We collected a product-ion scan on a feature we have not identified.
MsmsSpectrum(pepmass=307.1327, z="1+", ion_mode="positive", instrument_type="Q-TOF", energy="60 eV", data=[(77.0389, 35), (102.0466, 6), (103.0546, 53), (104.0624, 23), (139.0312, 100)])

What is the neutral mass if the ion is [M+H]+? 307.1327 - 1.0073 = 306.1254 Da.
Accurate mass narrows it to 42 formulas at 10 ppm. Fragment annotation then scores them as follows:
C10H16F2N6O3 +0.7 ppm, 100%
C15H19ClN4O +2.2 ppm, 100%
C8H13F3N10 -7.4 ppm, 100%
C16H14N6O +8.2 ppm, 100%
C18H15FN4 -8.7 ppm, 100%
Both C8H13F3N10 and C15H19ClN4O rationalize the MS/MS pattern to the same extent, and the correct formula is C15H19ClN4O (+2.2 ppm, RDBE 8).
Identify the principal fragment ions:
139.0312 C8H8Cl+, loss of C7H12N4O
104.0624 C8H8+, loss of C7H12ClN4O
103.0546 C8H7+, loss of C7H13ClN4O
102.0466 C8H6+, loss of C7H14ClN4O
77.0389 C6H5+, loss of C9H15ClN4O; phenyl
Substructure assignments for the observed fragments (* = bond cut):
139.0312 *Cc1ccc(Cl)c(C)c1
104.0624 *Cc1ccc(*)c(C)c1
103.0546 *Cc1ccc(*)c(C)c1
102.0466 *Cc1ccc(*)c(C)c1
It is 1-[(4-chloro-3-methylphenyl)methyl]-3-[(1H-1,2,3-triazol-1-yl)methyl]pyrrolidin-3-ol, C15H19ClN4O; SMILES string Cc1cc(CN2CCC(O)(Cn3ccnn3)C2)ccc1Cl.
